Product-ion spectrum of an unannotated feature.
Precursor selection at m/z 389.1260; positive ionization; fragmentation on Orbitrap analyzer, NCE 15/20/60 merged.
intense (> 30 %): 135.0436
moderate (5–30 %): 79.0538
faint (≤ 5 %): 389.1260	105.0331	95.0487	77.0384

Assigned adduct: [M+H]+. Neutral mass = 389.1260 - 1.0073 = 388.1187 Da.
formula_candidates=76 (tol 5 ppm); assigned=C20H21ClN2O4; error=-0.7 ppm; rdbe=11
Here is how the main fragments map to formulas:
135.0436 C8H7O2+, loss of C12H15ClN2O2; methylenedioxybenzyl or methoxybenzoyl
95.0487 C6H7O+, loss of C14H15ClN2O3
79.0538 C6H7+, loss of C14H15ClN2O4
What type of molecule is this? Benzodioxoles
Matched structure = fipexide, C20H21ClN2O4, O=C(COc1ccc(Cl)cc1)N1CCN(Cc2ccc3c(c2)OCO3)CC1
